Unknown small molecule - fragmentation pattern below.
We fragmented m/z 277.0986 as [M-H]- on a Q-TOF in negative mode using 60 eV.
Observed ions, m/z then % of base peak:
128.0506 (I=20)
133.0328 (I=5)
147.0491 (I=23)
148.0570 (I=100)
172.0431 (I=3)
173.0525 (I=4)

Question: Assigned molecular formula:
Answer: C14H15FN2O3
Question: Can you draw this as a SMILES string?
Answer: Cc1cc(F)cc2[nH]c(C(=O)NCC(C)C(=O)O)cc12
